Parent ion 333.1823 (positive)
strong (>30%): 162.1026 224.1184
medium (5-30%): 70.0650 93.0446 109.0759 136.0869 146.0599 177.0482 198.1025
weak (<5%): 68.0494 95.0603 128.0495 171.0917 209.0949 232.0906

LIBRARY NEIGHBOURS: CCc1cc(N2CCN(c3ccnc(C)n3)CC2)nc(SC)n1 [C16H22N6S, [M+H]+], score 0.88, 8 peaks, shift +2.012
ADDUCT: [M+H]+
FORMULA: C19H20N6
FRAGMENTS: 224.1184 C14H14N3+; 198.1025 C12H12N3+; 162.1026 C9H12N3+; 136.0869 C7H10N3+; 70.0650 C4H8N+
GROUPS: benzene ring, piperazine, pyrimidine
SMILES: Cc1nccc(N2CCN(c3cc(-c4ccccc4)ncn3)CC2)n1
INSTRUMENT: Orbitrap ID-X
COLLISION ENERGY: NCE 60%
